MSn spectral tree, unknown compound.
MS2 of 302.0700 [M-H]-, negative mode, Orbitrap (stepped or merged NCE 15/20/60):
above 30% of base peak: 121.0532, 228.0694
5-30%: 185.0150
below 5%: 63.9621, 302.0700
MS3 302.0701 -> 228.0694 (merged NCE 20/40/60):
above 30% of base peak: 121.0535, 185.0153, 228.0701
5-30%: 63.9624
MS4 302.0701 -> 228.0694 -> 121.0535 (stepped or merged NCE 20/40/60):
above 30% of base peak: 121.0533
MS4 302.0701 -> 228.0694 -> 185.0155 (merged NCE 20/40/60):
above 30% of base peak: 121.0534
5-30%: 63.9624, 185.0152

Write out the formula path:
C12H16NO6S- -(C2H2O3)-> C10H14NO3S- -(C3H7)-> C7H7NO3S-
FORMULA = C12H17NO6S
SMILES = Cc1cc(S(=O)(=O)NOCC(=O)O)ccc1OC(C)C
